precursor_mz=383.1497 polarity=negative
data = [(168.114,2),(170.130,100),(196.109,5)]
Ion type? [M+HCOO]-
Elemental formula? C16H23ClN4O2
Index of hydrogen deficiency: 7
SMILES: c1cc(CNC(=O)NCC(=O)NCC2CCNCC2)ccc1Cl
MS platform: Bruker timsTOF Pro 2
Which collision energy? 40 eV
Collision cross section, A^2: 191.3
